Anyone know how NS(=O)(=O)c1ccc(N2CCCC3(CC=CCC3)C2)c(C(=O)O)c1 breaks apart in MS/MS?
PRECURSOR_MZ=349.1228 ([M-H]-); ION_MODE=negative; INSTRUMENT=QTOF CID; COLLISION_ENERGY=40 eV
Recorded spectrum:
{"msms": [[77.966, 0.05], [78.974, 0.09], [144.082, 0.34], [156.012, 0.08], [168.013, 0.07], [170.015, 0.03], [171.024, 0.06], [183.024, 0.25], [208.044, 0.67], [289.103, 0.03], [303.117, 0.03], [305.134, 1.00]]}
CCS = 186.8
